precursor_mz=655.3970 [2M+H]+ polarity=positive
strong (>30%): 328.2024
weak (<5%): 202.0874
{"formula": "C19H25N3O2", "fragments": "328.2024 C19H26N3O2+, 202.0874 C12H12NO2+", "smiles": "O=C1CCCN1Cc1ccc(C(=O)N2CCCC3CNCC32)cc1", "instrument": "Bruker timsTOF Pro 2", "collision_energy": "40 eV", "ccs": "259.8"}
